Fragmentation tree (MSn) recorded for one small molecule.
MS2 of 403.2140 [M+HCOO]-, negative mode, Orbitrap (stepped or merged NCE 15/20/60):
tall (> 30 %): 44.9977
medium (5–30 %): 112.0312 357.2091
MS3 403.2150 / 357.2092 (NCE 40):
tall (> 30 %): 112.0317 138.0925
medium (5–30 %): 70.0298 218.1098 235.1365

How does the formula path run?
C21H28FN4O3-, minus CH2O2 gives C20H26FN4O-
- Which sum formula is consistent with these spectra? C20H27FN4O
- Molecular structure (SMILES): O=C(NC12CCCC1N(c1cc(F)ncn1)CCC2)C1CC2CCCC21
